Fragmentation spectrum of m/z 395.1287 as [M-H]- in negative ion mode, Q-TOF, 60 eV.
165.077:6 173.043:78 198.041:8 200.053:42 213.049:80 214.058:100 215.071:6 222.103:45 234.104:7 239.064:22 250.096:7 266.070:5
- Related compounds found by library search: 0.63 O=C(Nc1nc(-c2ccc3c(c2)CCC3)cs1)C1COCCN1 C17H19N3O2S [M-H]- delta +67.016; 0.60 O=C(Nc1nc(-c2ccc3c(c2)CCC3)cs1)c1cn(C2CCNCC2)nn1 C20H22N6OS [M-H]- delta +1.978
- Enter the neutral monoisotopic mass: 396.1368
- Possible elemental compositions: C11H24N8O4S2 (-0.5 ppm), C19H20N6O2S (-2.2 ppm), C12H25N6O5PS (+3.8 ppm); 161 CHNOPSFCl formulas within 10 ppm
- Which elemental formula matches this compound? C19H20N6O2S
- Predicted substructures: amide, benzene ring, thiazole
- Deduced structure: CN(C)C(=O)Cn1cc(C(=O)Nc2nc(-c3ccc4c(c3)CCC4)cs2)nn1
